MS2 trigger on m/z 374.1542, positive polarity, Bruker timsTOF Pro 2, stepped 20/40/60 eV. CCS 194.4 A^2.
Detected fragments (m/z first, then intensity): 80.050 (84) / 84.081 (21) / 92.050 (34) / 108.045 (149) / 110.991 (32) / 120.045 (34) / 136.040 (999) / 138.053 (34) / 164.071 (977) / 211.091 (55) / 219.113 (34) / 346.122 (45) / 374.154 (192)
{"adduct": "[M+H]+", "neutral_mass": "373.1460", "precursor_ion": "C19H24N3O3S+", "fragments": "346.122 C17H20N3O3S+, 219.113 C12H15N2O2+, 211.091 C10H15N2OS+, 164.071 C9H10NO2+, 136.040 C7H6NO2+, 108.045 C6H6NO+, 92.050 C6H6N+, 80.050 C5H6N+", "neutral_losses": "C2H4 (ethylene) to 346.122", "diagnostic_ions": "84.081 = tetrahydropyridinium (piperidine type)", "formula": "C19H23N3O3S", "rdbe": "10", "groups": "amide; pyridine; piperidine; thiophene", "smiles": "CCOc1nc(C)ccc1C(=O)N1CCC(NC(=O)c2ccsc2)CC1"}
